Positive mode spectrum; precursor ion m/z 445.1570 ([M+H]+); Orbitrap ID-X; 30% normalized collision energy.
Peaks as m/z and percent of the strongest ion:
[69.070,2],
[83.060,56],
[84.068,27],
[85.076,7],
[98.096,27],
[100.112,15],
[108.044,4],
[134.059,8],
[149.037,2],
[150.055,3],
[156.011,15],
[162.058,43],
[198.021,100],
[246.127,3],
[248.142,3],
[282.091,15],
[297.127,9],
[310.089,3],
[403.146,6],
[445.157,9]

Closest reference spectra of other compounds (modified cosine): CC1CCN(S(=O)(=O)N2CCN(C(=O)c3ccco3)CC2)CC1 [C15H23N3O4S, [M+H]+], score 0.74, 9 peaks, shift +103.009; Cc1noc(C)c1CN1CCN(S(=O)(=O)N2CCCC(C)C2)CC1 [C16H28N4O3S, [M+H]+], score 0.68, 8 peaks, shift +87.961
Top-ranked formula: C18H28N4O5S2
Ion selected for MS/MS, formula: C18H29N4O5S2+
Loss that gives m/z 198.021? C10H21N3O2S
Best-matching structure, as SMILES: CC(=O)Nc1ccc(S(=O)(=O)N2CCN(S(=O)(=O)N3CCCCCC3)CC2)cc1
